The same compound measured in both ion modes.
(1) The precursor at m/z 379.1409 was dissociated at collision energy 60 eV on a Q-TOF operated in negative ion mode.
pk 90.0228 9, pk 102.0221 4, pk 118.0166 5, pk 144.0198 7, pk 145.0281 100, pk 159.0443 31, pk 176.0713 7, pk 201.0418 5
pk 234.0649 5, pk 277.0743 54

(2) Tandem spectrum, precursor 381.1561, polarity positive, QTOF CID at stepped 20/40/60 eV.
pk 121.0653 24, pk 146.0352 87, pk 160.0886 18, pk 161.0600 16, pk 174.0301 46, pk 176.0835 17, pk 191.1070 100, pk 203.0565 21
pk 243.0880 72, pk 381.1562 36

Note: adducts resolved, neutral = 380.1482 from 379.1409 as [M-H]-; 380.1488 from 381.1561 as [M+H]+.
{"formula": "C20H20N4O4", "fragments": "from the [M+H]+ precursor, 243.0880 C12H11N4O2+, 191.1070 C12H15O2+, 174.0301 C8H4N3O2+, 146.0352 C7H4N3O+, 121.0653 C8H9O+", "smiles": "COc1ccc(OC)c(C2CCCN2C(=O)c2cc3c(=O)[nH]cnc3cn2)c1"}
